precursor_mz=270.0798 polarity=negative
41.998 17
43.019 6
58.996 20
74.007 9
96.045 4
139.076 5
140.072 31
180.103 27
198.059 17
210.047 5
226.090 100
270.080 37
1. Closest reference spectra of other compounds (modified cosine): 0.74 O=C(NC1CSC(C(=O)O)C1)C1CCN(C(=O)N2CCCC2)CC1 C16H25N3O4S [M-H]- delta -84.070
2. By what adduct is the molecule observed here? [M-H]-
3. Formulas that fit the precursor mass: C13H10FN5O (+0.5 ppm), C15H14ClN3 (-2.0 ppm), C12H17NO4S (-2.8 ppm), C16H9N5 (+4.7 ppm); 9 CHNOPSFCl formulas within 5 ppm
4. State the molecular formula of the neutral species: C12H17NO4S
5. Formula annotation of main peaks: 226.090 C11H16NO2S-; 198.059 C9H12NO2S-; 180.103 C10H14NO2-; 140.072 C7H10NO2-; 74.007 C2H4NS-; 58.996 C2H3S-; 43.019 C2H3O-; 41.998 CNO-
6. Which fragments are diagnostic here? 41.998 = cyanate
7. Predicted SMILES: O=C(O)C1CC(NC(=O)C2CC3CCC2O3)CS1
8. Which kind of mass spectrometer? Orbitrap ID-X, MSn scans merged into one pseudo-MS2
9. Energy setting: NCE 20/30/40/60 merged
